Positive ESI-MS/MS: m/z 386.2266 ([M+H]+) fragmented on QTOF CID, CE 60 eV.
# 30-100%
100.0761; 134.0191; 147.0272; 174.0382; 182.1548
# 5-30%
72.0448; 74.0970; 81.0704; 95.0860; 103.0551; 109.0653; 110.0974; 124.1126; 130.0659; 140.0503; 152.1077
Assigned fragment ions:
182.1548 C11H20NO+, 174.0382 C10H8NS+, 152.1077 C9H14NO+, 110.0974 C7H12N+, 109.0653 C7H9O+, 100.0761 C5H10NO+, 81.0704 C6H9+, 72.0448 C3H6NO+
Product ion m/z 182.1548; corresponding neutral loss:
C11H12N2S
From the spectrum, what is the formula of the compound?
C22H31N3OS
double_bond_equivalents:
9
Please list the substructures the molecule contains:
amide; tertiary amine; benzene ring; piperidine; thiazole
Q: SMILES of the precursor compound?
CCN(CC)C(=O)CCC1CCN(Cc2ncc(-c3ccccc3)s2)CC1
